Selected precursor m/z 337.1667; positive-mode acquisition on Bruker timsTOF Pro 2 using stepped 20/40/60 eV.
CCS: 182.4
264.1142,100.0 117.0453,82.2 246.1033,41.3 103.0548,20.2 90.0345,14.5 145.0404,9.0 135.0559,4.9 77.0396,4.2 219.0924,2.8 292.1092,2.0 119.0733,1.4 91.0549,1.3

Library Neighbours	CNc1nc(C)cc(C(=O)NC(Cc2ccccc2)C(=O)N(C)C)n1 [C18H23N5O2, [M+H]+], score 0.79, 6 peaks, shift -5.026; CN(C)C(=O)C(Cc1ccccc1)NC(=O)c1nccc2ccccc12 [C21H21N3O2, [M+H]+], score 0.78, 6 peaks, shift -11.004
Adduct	[M+H]+
Formula	C19H20N4O2
Precursor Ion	C19H21N4O2+
Fragments	264.1142 C16H14N3O+, 246.1033 C16H12N3+, 117.0453 C7H5N2+, 103.0548 C8H7+, 90.0345 C6H4N+
Diagnostic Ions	77.0396 = phenyl
Smiles	Cc1nc(C(=O)NC(Cc2ccccc2)C(=O)N(C)C)ccc1C#N
Name	2-[(5-cyano-6-methylpyridin-2-yl)formamido]-N,N-dimethyl-3-phenylpropanamide
